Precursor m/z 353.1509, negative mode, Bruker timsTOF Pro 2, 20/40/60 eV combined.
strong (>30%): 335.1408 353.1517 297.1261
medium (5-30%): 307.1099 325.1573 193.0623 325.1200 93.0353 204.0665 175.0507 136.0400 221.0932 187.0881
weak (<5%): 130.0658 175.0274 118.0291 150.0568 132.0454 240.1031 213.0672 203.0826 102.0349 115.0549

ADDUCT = [M-H]-
NEUTRAL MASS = 354.1580
CANDIDATE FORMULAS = C20H22N2O4 (+0.6 ppm), C15H22F4N2O3 (+4.3 ppm), C12H24ClF5N4 (-7.9 ppm); 66 CHNOPSFCl formulas within 10 ppm
FORMULA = C20H22N2O4
PRECURSOR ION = C20H21N2O4-
FRAGMENTS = 335.1408 C20H19N2O3-, 307.1099 C18H15N2O3-, 297.1261 C17H17N2O3-
NEUTRAL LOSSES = H2O (water) to 335.1408; C2H6O (ethanol) to 307.1099
SMILES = CCOc1ccccc1C(=O)NCC(=O)NC1c2ccccc2CC1O
NAME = 2-[(2-ethoxyphenyl)formamido]-N-(2-hydroxy-2,3-dihydro-1H-inden-1-yl)acetamide
